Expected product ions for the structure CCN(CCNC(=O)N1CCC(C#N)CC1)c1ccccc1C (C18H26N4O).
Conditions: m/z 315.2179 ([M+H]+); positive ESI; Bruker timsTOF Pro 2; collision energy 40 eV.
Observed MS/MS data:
| m/z | rel. int. | ion |
|---|---|---|
| 94.0657 | 55 | C6H8N+ |
| 137.0713 | 215 | C7H9N2O+ |
| 180.1137 | 999 | C9H14N3O+ |
